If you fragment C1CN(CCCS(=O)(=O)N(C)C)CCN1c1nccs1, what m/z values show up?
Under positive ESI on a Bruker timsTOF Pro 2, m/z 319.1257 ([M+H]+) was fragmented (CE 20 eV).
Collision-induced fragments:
| m/z | rel. int. | ion |
|---|---|---|
| 109.0895 | 2 | C7H11N+ |
| 127.0332 | 4 | C5H7N2S+ |
| 148.0427 | 3 | C5H10NO2S+ |
| 182.0754 | 38 | C8H12N3S+ |
| 208.0908 | 2 | C10H14N3S+ |
| 210.1066 | 6 | C10H16N3S+ |
| 274.0683 | 89 | C10H16N3O2S2+ |
| 276.0650 | 10 |  |
| 319.1263 | 100 | C12H23N4O2S2+ |
